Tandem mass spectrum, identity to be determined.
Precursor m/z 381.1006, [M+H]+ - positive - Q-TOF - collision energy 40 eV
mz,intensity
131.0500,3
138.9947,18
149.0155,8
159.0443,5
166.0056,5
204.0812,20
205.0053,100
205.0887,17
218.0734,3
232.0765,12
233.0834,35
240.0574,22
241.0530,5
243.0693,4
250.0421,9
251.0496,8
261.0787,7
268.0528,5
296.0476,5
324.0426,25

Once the [M+H]+ adduct is accounted for, M = 381.1006 - 1.0073 = 380.0933 Da.
Taking C21H17ClN2O3 from the 170 candidates at 10 ppm (+1.5 ppm error, RDBE 14).
Peak-by-peak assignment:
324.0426 C18H11ClNO3+, loss of C3H7N
250.0421 C16H9ClN+, loss of C5H9NO3
232.0765 C16H10NO+, loss of C5H8ClNO2
205.0053 C11H6ClO2+, loss of C10H12N2O
149.0155 C9H6Cl+, loss of C12H12N2O3
This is 5-(2-chlorophenyl)-N-[3-(cyclopropylcarbamoyl)phenyl]furan-2-carboxamide (C21H17ClN2O3): O=C(NC1CC1)c1cccc(NC(=O)c2ccc(-c3ccccc3Cl)o2)c1
